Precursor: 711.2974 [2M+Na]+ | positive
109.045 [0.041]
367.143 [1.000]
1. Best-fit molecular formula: C19H21FN2O3
2. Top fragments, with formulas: 367.143 C19H21FN2NaO3+; 109.045 C7H6F+
3. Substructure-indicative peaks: 109.045 = fluorobenzyl
4. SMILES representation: O=C(c1cc(C2CC2)on1)N(Cc1ccc(F)cc1)C1CCOCC1
5. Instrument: Bruker timsTOF Pro 2
6. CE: 20/40/60 eV combined
7. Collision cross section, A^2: 275.7
